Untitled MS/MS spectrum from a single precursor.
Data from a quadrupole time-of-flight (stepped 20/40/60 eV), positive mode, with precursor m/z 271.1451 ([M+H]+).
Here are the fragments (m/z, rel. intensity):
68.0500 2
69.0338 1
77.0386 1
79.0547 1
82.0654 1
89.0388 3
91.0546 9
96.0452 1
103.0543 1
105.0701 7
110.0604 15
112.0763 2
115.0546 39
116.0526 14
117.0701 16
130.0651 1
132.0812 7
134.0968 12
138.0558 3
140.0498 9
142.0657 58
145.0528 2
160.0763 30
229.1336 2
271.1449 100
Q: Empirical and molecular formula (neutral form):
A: C16H18N2O2
Q: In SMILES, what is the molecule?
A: Cc1noc(C)c1CC(=O)N1CCc2ccccc2C1
